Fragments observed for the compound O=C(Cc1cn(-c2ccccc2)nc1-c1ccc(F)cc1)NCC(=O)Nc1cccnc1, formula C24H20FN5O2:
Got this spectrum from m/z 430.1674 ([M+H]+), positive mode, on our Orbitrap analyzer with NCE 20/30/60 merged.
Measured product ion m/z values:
95.060	100	C5H7N2+
104.049	13
107.060	19	C6H7N2+
117.057	11
130.065	9
133.044	3
148.055	22
152.082	64	C7H10N3O+
183.055	4	C11H7N2O+
224.087	6
234.071	14	C16H9FN+
235.079	10	C16H10FN+
236.075	4	C15H9FN2+
250.090	13	C16H11FN2+
251.098	71	C16H12FN2+
261.082	3	C17H10FN2+
279.093	46	C17H12FN2O+
308.120	11	C18H15FN3O+
336.114	3	C19H15FN3O2+
430.168	20	C24H21FN5O2+
